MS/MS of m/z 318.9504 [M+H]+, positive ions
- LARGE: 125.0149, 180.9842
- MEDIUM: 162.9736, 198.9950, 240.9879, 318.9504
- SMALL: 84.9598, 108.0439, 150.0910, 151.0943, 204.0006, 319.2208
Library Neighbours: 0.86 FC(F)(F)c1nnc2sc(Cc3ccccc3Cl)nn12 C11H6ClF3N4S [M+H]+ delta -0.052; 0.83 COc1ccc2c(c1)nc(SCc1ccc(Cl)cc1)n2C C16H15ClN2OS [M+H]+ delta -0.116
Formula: C10H8ClIN2
Precursor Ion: C10H9ClIN2+
Diagnostic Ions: 125.0149 = chlorobenzyl
Rdbe: 7
Smiles: Clc1ccccc1Cn1cc(I)cn1
Instrument: Orbitrap ID-X
Collision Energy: NCE 20%
